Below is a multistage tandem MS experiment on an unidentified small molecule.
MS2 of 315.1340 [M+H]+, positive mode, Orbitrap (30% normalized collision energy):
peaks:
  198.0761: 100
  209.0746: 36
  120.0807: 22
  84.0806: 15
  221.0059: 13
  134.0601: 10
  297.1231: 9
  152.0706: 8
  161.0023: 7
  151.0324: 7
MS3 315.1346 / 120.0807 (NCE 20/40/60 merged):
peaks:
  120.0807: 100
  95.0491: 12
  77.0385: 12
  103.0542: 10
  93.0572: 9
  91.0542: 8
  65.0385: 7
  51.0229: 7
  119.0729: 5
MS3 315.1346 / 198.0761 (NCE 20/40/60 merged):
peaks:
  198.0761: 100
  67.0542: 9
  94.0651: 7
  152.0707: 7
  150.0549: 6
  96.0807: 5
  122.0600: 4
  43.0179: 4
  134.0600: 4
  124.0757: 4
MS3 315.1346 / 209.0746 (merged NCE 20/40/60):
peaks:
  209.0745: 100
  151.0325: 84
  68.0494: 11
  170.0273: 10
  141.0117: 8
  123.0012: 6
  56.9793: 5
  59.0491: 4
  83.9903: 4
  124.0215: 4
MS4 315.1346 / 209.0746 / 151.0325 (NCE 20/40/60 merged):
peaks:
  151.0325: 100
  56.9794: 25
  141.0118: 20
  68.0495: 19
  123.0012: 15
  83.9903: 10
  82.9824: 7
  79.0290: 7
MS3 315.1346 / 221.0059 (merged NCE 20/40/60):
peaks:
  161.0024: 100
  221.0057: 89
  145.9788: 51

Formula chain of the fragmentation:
C17H19N2O4+, minus C9H9NO4 gives C8H10N+
1. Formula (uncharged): C17H18N2O4
2. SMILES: O=C(Nc1ccc2c(c1)COC2)c1coc(C2CCOCC2)n1
